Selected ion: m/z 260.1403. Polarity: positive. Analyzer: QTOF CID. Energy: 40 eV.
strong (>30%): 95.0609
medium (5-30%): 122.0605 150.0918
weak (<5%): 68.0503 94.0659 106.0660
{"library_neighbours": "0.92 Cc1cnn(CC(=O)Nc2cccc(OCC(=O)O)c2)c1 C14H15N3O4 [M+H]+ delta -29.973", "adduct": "[M+H]+", "formula": "C14H17N3O2", "smiles": "c1nn(CC(=O)Nc2cccc(OCC)c2)cc1C"}
